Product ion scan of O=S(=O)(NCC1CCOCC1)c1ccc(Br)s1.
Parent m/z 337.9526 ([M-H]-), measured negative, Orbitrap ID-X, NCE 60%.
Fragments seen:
#mass/charge	I(rel) (%)	label
64.9698	3.4	HO2S-
78.9183	53.2	Br-
79.9721	2.4	C4S-
80.9799	100.0	C4HS-
94.9830	17.6
160.9060	5.5	C4H2BrS-
